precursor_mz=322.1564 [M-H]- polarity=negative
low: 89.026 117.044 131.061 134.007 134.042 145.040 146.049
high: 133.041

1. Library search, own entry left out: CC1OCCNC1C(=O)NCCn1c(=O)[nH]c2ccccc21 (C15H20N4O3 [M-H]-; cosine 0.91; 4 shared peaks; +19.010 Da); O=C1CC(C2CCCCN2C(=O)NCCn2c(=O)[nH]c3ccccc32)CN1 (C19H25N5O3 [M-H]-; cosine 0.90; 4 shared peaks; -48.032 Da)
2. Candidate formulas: C19H21N3O2 (+0.9 ppm), C12H18FN9O (+5.7 ppm), C15H27ClFNO3 (-8.3 ppm); 29 CHNOPSFCl formulas within 10 ppm
3. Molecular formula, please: C19H21N3O2
4. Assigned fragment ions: 146.049 C8H6N2O-; 133.041 C7H5N2O-; 89.026 C6H3N-
5. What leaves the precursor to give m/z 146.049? C11H14NO
6. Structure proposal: CC(=O)Nc1cccc(NC2CCN(c3ccc(C)cc3)C2=O)c1
7. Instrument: Bruker timsTOF Pro 2
8. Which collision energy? 60 eV
9. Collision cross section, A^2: 187.0
